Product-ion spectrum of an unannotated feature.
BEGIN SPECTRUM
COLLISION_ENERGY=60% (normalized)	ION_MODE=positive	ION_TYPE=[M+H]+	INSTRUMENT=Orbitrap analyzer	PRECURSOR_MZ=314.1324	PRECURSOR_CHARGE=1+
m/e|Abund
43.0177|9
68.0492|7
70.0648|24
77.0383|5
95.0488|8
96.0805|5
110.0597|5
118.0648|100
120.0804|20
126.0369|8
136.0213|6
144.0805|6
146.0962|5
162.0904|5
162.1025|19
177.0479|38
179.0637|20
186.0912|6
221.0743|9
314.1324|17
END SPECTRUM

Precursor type [M+H]+; M(neutral) = 314.1324 - 1.0073 = 313.1251 Da.
Within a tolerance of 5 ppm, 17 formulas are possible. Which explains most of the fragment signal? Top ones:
C17H19N3OS +0.8 ppm, 100%
C15H21FNO3P +2.6 ppm, 89%
C14H20FN3O2S -2.9 ppm, 100%
Tie-break: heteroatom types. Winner C17H19N3OS (+0.8 ppm, RDBE 10); runner-up C14H20FN3O2S needs more element kinds.
Main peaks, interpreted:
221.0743 C11H13N2OS+, loss of C6H7N
179.0637 C9H11N2S+, loss of C8H9NO
177.0479 C9H9N2S+, loss of C8H11NO
77.0383 C6H5+, loss of C11H15N3OS; phenyl
70.0648 C4H8N+, loss of C13H12N2OS; pyrrolinium (proline/pyrrolidine immonium)
68.0492 C4H6N+, loss of C13H14N2OS
43.0177 C2H3O+, loss of C15H17N3S
The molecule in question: 1-[6-methyl-1-phenyl-4-(1-pyrrolidinyl)-2-thioxo-1,2-dihydro-5-pyrimidinyl]ethanone (C17H19N3OS), SMILES CC(=O)c1c(N2CCCC2)nc(=S)n(-c2ccccc2)c1C.
